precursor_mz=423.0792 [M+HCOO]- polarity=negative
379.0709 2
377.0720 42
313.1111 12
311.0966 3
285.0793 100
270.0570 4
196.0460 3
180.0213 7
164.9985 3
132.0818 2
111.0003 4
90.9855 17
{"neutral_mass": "378.0805", "candidate_formulas": "C18H19ClN2O3S (+1.3 ppm), C9H18ClF2N6O4P (+6.9 ppm), C17H16FN2O5P (+7.7 ppm), C22H10F4N2 (+7.9 ppm), C16H18F3O5P (-9.0 ppm); 167 CHNOPSFCl formulas within 10 ppm", "formula": "C18H19ClN2O3S", "neutral_losses": "CH2O2 (formic acid from the adduct) to 377.0720", "groups": "amide, aniline nitrogen, sulfonamide, benzene ring, aryl chloride", "name": "N-[1-(4-chlorophenyl)ethyl]-3-(1,1-dioxo-1lambda6,2-thiazolidin-2-yl)benzamide", "smiles": "CC(NC(=O)c1cccc(N2CCCS2(=O)=O)c1)c1ccc(Cl)cc1", "instrument": "Bruker timsTOF Pro 2", "collision_energy": "40 eV", "ccs": "198.8"}
